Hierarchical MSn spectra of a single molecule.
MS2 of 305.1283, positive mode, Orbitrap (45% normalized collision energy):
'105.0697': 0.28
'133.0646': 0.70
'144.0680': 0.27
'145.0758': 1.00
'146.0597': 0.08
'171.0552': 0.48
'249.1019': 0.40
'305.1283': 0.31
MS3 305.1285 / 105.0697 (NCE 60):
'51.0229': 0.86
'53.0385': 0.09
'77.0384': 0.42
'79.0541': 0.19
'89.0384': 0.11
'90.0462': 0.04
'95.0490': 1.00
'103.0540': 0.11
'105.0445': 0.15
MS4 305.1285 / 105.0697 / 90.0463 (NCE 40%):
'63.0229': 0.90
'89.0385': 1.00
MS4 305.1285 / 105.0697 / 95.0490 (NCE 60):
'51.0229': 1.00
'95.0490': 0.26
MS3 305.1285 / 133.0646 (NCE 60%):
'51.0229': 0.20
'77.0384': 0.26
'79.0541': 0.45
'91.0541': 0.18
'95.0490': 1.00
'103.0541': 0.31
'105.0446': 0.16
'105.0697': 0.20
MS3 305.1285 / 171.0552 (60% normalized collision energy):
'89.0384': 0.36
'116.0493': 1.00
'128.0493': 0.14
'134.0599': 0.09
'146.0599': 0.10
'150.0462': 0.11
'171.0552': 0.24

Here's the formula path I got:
C19H17N2O2+, minus C11H8N2O2 gives C8H9+, minus CH3 gives C7H6+
C19H17N2O2+, minus C10H8N2O gives C9H9O+
C19H17N2O2+, minus C9H10O gives C10H7N2O+
Q: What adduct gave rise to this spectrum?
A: [M+H]+
Q: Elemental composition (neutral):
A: C19H16N2O2
Q: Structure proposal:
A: n1cc(NC(=O)C2CCOc3ccccc32)cc2ccccc12
